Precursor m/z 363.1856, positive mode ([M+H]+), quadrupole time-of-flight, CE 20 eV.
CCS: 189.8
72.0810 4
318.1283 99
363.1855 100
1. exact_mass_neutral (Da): 362.1776
2. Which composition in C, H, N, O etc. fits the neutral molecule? C18H26N4O2S
3. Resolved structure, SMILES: CN(C)CCN1CCC(CNC(=O)c2cnc(-c3ccco3)s2)CC1
